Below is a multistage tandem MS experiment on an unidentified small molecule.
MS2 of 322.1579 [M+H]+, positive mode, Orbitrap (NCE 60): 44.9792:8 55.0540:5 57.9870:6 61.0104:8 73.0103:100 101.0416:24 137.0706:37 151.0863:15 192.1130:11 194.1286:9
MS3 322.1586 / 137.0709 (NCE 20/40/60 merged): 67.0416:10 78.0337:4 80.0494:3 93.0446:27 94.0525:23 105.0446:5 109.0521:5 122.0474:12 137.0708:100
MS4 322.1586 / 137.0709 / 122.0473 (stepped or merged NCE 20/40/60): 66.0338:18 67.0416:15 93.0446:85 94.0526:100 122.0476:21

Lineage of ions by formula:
C16H24N3O2S+, minus C9H15NOS gives C7H9N2O+, minus CH3 gives C6H6N2O+
Which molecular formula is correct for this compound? C16H23N3O2S
Deduced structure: COc1cncc(N2CCN(C(=O)C3(SC)CCC3)CC2)c1
